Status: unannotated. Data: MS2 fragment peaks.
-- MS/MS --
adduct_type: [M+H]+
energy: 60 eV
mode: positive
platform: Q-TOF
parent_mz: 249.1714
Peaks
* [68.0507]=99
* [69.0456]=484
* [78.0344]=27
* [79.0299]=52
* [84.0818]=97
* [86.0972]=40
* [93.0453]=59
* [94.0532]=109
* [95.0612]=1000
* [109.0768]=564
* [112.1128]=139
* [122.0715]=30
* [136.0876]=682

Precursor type [M+H]+; M(neutral) = 249.1714 - 1.0073 = 248.1641 Da.
Note: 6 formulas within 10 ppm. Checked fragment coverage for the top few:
C13H20N4O +1.7 ppm, 100%
C10H21FN4O2 -2.9 ppm, 97%
C11H25N2O2P -5.0 ppm, 48%
C12H25ClN2O -5.7 ppm, 29%
Given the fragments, C13H20N4O is the most plausible formula (+1.7 ppm; RDBE 6).
Assign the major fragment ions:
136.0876 C7H10N3+, loss of C6H11NO
112.1128 C7H14N+, loss of C6H7N3O
109.0768 C6H9N2+, loss of C7H12N2O
95.0612 C5H7N2+, loss of C8H14N2O
94.0532 C5H6N2+, loss of C8H15N2O
93.0453 C5H5N2+, loss of C8H16N2O
84.0818 C5H10N+, loss of C8H11N3O; tetrahydropyridinium (piperidine type)
69.0456 C3H5N2+, loss of C10H16N2O
68.0507 C4H6N+, loss of C9H15N3O
These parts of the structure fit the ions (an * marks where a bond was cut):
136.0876 *C(C)Nc1ccnc(C)n1
95.0612 *c1ccnc(C)n1
94.0532 *c1ccnc(C)n1
93.0453 *c1ccnc(C)n1
The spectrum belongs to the C13H20N4O compound Cc1nccc(NC(C)C(=O)N2CCCCC2)n1.
